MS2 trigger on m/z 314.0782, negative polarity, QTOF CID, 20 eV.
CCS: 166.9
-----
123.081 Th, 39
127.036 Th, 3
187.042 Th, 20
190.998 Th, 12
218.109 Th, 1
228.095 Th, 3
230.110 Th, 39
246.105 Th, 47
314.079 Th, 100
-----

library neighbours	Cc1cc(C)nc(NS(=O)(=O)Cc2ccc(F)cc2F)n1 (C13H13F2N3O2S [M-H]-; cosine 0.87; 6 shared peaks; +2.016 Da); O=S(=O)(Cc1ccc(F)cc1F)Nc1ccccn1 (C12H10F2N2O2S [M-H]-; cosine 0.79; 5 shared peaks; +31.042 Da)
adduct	[M-H]-
neutral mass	315.0853
candidate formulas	C13H15F2N3O2S (+0.5 ppm), C15H16ClF2NO2 (+5.4 ppm), C9H15F2N3O7 (-7.4 ppm); 54 CHNOPSFCl formulas within 10 ppm
formula	C13H15F2N3O2S
fragments	190.998 C7H5F2O2S-
groups	sulfonamide; benzene ring; pyrazole; aryl fluoride
smiles	CC(C)c1cc(NS(=O)(=O)Cc2ccc(F)cc2F)[nH]n1
name	1-(2,4-difluorophenyl)-N-[3-(propan-2-yl)-1H-pyrazol-5-yl]methanesulfonamide
